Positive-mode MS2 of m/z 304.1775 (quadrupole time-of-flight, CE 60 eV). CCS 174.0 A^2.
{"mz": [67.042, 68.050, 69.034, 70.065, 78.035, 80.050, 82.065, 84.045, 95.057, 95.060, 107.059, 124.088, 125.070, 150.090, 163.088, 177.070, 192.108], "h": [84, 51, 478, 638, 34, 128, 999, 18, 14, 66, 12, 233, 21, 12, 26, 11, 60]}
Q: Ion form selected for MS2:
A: [M+H]+
Q: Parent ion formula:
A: C15H22N5O2+
Q: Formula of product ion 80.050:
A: C5H6N+
Q: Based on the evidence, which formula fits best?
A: C15H21N5O2
Q: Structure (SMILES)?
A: CC(C)c1nnc(CN2CCCC2c2noc(C3CC3)n2)o1
Q: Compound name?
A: 5-cyclopropyl-3-(1-{[5-(propan-2-yl)-1,3,4-oxadiazol-2-yl]methyl}pyrrolidin-2-yl)-1,2,4-oxadiazole
